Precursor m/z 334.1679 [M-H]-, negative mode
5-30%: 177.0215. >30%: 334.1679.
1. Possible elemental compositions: C13H26ClF4N3 (+0.1 ppm), C11H23ClFN9 (+0.8 ppm), C19H29NS2 (+3.1 ppm), C11H25N7O3S (+3.6 ppm), C18H26ClN3O (-3.8 ppm); 14 CHNOPSFCl formulas within 5 ppm
2. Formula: C18H26ClN3O
3. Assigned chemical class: Aminoquinolines and derivatives
4. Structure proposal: CCN(CCO)CCCC(C)Nc1ccnc2cc(Cl)ccc12
5. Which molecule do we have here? Hydroxychloroquine
6. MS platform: Orbitrap ID-X
7. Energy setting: NCE 20%
